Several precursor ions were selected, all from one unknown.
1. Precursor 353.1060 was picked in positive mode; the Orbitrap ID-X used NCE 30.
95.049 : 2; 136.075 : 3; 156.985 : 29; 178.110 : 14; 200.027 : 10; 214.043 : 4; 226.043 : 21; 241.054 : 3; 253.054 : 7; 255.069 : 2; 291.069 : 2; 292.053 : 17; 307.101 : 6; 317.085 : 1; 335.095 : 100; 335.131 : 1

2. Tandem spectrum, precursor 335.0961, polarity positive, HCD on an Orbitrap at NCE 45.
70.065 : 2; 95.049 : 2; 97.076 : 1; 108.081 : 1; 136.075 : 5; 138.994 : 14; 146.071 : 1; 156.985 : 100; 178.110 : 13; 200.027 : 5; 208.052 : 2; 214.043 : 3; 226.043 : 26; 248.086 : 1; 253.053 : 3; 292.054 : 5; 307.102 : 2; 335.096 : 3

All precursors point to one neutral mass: 352.0987 from 353.1060 as [M+H]+, 352.0994 from 335.0961 as [M+H-H2O]+.
- Which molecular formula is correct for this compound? C17H18ClFN2O3
- Product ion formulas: from the [M+H-H2O]+ precursor, 292.054 C15H12ClFNO2+, 226.043 C11H10ClFNO+, 200.027 C9H8ClFNO+, 178.110 C10H14N2O+, 156.985 C7H3ClFO+
- Elucidated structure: c1(C(=O)N2CCN(CC(O)c3ccco3)CC2)c(F)cccc1Cl
